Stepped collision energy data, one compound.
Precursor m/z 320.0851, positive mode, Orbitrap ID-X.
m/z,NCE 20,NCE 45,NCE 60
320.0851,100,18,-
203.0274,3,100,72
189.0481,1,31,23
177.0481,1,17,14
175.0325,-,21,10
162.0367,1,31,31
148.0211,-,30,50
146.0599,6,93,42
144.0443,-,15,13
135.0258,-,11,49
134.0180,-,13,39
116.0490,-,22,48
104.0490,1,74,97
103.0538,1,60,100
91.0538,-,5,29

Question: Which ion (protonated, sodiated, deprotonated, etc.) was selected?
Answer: [M+H]+
Question: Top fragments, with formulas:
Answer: 162.0367 C9H8NS+; 144.0443 C9H6NO+
Question: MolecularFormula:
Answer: C18H13N3OS
Question: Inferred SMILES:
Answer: c1cccc(-c2cc(=O)n(-c3nc(-c4ccccc4)cs3)[nH]2)c1
